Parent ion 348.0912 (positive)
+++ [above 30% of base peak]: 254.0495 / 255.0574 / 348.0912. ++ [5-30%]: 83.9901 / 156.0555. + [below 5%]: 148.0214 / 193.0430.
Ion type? [M+H]+. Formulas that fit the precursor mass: C18H13N5OS (-0.5 ppm), C12H15ClF5N3O (+4.4 ppm), C19H14N3O2P (+4.5 ppm); 38 CHNOPSFCl formulas within 5 ppm. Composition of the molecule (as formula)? C18H13N5OS. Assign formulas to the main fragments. 254.0495 C12H8N5S+. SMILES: c1ccc(OCc2nnc3sc(-c4cc5ccccc5[nH]4)nn23)cc1. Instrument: Orbitrap ID-X. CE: 20% (normalized).
